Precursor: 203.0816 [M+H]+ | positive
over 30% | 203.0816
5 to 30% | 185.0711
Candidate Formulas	C11H10N2O2 (+0.5 ppm), C8H14ClF3 (+3.5 ppm), C6H13F3N2S (-4.1 ppm), C6H11ClN6 (+4.7 ppm)
Formula	C11H10N2O2
Groups	carboxylic acid; benzene ring; pyrazole
Smiles	Cc1cc(C(=O)O)nn1-c1ccccc1
Instrument	Orbitrap ID-X
Collision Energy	NCE 20
